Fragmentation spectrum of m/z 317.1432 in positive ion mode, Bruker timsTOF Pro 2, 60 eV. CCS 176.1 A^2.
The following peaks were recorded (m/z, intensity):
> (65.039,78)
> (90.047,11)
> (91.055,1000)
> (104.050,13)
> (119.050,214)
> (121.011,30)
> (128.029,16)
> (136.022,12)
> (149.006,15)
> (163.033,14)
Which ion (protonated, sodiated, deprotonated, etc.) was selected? [M+H]+. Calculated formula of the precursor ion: C16H21N4OS+. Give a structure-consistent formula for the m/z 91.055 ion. C7H7+. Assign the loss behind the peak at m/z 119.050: C8H14N4S. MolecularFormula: C16H20N4OS. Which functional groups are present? amide; benzene ring; piperidine. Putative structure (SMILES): Cc1nsc(NCc2cccc(C(=O)N3CCCCC3)c2)n1. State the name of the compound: 3-methyl-N-{[3-(piperidine-1-carbonyl)phenyl]methyl}-1,2,4-thiadiazol-5-amine.
